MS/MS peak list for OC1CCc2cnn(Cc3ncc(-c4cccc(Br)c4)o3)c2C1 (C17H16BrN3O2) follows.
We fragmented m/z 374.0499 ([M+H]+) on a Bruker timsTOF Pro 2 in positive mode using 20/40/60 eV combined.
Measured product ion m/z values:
strong (>30%): 180.9651 235.9709 [C10H7BrNO+] 374.0504 [C17H17BrN3O2+]
medium (5-30%): 102.0468 182.9443
weak (<5%): 356.0398 [C17H15BrN3O+]
